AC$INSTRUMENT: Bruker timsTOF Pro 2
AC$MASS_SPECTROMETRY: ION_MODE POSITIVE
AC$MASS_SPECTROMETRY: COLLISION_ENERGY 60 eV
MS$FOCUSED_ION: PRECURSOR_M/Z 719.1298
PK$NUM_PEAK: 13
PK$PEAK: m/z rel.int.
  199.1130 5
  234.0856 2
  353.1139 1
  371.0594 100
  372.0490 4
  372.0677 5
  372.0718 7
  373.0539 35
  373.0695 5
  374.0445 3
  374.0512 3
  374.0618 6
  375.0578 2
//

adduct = [2M+Na]+
formula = C17H17ClN2O2S
